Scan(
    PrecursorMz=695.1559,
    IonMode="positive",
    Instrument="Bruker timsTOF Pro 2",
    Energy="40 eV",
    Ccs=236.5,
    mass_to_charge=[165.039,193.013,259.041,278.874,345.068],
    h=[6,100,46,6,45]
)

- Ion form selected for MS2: [2M+H]+
- Which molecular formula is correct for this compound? C16H14FN3O3S
- Which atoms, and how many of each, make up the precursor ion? C32H29F2N6O6S2+
